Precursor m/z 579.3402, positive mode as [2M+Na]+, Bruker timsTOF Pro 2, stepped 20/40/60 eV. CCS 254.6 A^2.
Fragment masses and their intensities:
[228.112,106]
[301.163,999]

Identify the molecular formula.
C14H22N4O2
Which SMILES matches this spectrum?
CCNC(=O)C1(NC(=O)c2c[nH]c(CC)n2)CCCC1
State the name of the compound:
2-ethyl-N-[1-(ethylcarbamoyl)cyclopentyl]-1H-imidazole-4-carboxamide
